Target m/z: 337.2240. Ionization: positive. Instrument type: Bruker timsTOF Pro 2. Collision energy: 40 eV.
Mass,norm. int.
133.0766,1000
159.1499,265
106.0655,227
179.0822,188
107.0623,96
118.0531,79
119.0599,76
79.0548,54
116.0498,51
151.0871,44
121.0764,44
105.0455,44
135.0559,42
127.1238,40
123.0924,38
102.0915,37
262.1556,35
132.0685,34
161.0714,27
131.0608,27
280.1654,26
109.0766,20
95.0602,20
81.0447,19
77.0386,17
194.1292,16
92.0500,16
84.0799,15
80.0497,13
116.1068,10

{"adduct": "[M+H]+", "formula": "C17H28N4O3", "groups": "amide; methoxy; tertiary amine; piperazine; pyrazole", "name": "1-(2-methoxyethyl)-2-methyl-4-[3-(oxan-4-yl)-1H-pyrazole-4-carbonyl]piperazine", "smiles": "COCCN1CCN(C(=O)c2c[nH]nc2C2CCOCC2)CC1C"}
